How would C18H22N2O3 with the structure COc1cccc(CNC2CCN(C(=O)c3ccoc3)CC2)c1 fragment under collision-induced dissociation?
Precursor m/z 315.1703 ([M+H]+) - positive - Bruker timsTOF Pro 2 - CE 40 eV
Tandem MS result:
   peak_mz  Rel. Int.
   77.0386         69
   78.0460         27
   91.0545        222
   95.0130        277
  106.0412         29
  121.0654        999
  178.0865         21
